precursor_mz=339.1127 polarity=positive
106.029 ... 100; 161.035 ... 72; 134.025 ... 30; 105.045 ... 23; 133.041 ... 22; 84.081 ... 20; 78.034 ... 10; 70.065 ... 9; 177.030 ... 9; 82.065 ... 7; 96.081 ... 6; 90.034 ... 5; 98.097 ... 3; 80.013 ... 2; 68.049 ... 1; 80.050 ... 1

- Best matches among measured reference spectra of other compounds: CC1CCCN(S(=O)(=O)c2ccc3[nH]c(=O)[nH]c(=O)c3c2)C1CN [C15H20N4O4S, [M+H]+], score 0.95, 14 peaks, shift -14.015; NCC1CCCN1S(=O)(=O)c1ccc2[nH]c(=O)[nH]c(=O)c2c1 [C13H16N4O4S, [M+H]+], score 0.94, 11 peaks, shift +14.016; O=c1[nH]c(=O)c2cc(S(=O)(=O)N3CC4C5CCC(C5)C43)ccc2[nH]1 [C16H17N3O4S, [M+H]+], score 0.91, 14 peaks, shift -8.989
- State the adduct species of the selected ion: [M+H]+
- What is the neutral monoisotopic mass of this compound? 338.1049
- Formula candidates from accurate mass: C14H18N4O4S (+1.6 ppm), C12H20F5O3P (-4.7 ppm), C13H21F2N2O2PS (+7.3 ppm), C16H22ClF3S (-8.5 ppm), C11H20Cl2N6O2 (+8.7 ppm); 82 CHNOPSFCl formulas within 10 ppm
- What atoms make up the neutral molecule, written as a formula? C14H18N4O4S
- Which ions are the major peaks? 161.035 C8H5N2O2+, 133.041 C7H5N2O+, 98.097 C6H12N+, 96.081 C6H10N+, 84.081 C5H10N+, 82.065 C5H8N+, 78.034 C5H4N+, 70.065 C4H8N+
- Substructure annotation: secondary amine, sulfonamide, benzene ring, pyrrolidine, pyrimidine
- Canonical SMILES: CNCC1CCCN1S(=O)(=O)c1ccc2[nH]c(=O)[nH]c(=O)c2c1
- Chemical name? 6-({2-[(methylamino)methyl]pyrrolidin-1-yl}sulfonyl)-1,2,3,4-tetrahydroquinazoline-2,4-dione
- Instrument: Bruker timsTOF Pro 2
- Collision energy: 60 eV
- CCS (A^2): 180.7
